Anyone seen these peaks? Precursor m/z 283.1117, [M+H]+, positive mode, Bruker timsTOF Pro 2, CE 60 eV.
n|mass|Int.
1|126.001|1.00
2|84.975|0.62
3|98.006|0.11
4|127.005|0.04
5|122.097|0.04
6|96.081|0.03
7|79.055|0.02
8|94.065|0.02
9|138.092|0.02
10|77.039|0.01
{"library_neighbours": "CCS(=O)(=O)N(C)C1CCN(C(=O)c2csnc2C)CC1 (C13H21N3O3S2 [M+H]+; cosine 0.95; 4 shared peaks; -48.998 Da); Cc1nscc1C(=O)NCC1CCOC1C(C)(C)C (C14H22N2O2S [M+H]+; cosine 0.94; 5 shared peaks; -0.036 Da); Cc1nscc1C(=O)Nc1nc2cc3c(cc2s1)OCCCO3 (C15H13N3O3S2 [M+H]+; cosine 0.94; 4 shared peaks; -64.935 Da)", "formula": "C13H18N2O3S", "precursor_ion": "C13H19N2O3S+", "fragments": "126.001 C5H4NOS+; 122.097 C8H12N+; 98.006 C4H4NS+", "smiles": "Cc1nscc1C(=O)N1CCCCC1CCC(=O)O"}
